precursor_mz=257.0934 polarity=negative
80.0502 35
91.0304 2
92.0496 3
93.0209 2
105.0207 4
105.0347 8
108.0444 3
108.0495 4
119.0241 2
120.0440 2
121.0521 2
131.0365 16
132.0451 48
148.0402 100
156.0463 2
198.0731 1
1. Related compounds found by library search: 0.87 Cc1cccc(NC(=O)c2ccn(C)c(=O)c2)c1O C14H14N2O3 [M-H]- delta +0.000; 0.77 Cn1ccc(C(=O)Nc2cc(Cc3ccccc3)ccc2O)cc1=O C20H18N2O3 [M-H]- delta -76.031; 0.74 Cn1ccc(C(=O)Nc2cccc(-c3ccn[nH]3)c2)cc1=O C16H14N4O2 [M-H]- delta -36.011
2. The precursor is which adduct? [M-H]-
3. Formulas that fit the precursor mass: C14H14N2O3 (+0.9 ppm), C11H18ClF3O (+3.3 ppm), C9H15ClN6O (+4.2 ppm); 25 CHNOPSFCl formulas within 10 ppm
4. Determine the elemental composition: C14H14N2O3
5. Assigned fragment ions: 148.0402 C8H6NO2-; 132.0451 C8H6NO-; 131.0365 C8H5NO-; 105.0347 C7H5O-; 105.0207 C6H3NO-; 92.0496 C6H6N-; 80.0502 C5H6N-
6. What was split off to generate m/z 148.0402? C6H7NO
7. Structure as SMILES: Cc1ccc(O)c(NC(=O)c2ccn(C)c(=O)c2)c1
8. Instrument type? Bruker timsTOF Pro 2
9. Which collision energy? 60 eV
10. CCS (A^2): 161.9
